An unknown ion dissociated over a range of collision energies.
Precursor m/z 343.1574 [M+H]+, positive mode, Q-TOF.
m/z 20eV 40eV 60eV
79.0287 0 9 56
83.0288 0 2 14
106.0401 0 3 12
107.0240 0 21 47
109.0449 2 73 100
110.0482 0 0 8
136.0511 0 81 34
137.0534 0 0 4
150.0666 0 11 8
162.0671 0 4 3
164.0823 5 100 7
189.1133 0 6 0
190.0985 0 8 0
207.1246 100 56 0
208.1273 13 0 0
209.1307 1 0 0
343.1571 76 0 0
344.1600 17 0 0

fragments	164.0823 C8H10N3O+; 150.0666 C7H8N3O+; 136.0511 C6H6N3O+; 109.0449 C7H6F+; 107.0240 C5H3N2O+; 106.0401 C5H4N3+; 79.0287 C4H3N2+
formula	C18H19FN4O2
smiles	O=C(Cc1cccc(F)c1)N1CCCN(C(=O)c2cnccn2)CC1
